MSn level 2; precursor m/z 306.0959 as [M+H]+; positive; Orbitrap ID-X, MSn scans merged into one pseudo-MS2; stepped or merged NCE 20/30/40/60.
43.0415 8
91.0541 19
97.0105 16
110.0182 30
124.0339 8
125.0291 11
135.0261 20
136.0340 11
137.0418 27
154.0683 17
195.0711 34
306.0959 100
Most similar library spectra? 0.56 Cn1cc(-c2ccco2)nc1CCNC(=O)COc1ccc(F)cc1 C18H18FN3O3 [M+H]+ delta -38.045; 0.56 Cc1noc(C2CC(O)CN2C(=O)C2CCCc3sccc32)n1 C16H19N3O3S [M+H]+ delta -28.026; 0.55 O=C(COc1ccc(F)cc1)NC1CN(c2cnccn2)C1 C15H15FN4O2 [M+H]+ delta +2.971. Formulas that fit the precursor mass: C16H16FNO2S (+0.1 ppm), C7H18F2N5O2PS (-0.2 ppm), C9H16N5O5P (-0.9 ppm), C10H19Cl2F2N3O (+4.3 ppm); 23 CHNOPSFCl formulas within 5 ppm. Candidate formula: C16H16FNO2S. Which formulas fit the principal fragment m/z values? 195.0711 C10H13NOS+, 137.0418 C8H9S+, 110.0182 C6H6S+. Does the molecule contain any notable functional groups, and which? amide; benzene ring; pyrrolidine; thiophene; aryl fluoride. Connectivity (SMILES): s1ccc(C2CCN(C(=O)COc3ccc(F)cc3)C2)c1.
